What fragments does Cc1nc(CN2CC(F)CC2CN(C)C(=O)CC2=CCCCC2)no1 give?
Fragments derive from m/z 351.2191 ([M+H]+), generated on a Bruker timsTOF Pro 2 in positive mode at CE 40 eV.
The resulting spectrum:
67.054:9 80.049:8 82.065:10 94.065:70 95.086:67 96.082:37 102.071:48 114.071:97 116.087:20 119.060:6 123.081:24 125.107:13 127.066:8 136.087:12 145.114:33 156.093:47 178.098:7 198.104:68 224.145:100 267.185:7
Ion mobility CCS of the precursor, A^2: 184.5
